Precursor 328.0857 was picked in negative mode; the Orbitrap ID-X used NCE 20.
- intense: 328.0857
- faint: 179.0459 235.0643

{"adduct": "[M-H]-", "candidate_formulas": "C16H16N3O3P (+0.1 ppm), C17H16ClN3O2 (-0.4 ppm), C13H14F3N5S (+2.4 ppm); 27 CHNOPSFCl formulas within 5 ppm", "formula": "C17H16ClN3O2", "groups": "amide; benzene ring; pyridine; aryl chloride", "smiles": "C(C)CCC(=O)Nc1ccc(-c2nc3ncccc3o2)c(Cl)c1", "name": "N-(3-chloro-4-[1,3]oxazolo[4,5-b]pyridin-2-ylphenyl)pentanamide"}
